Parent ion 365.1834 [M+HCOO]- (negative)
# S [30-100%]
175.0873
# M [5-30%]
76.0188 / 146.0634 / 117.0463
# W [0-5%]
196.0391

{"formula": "C16H24N4O3", "fragments": "175.0873 C10H11N2O-, 117.0463 C7H5N2-, 76.0188 C5H2N-", "smiles": "CCNC(=O)c1ccc(N2CCCC(O)(CC(=O)NC)C2)nc1", "instrument": "Bruker timsTOF Pro 2", "collision_energy": "60 eV", "ccs": "182.2"}
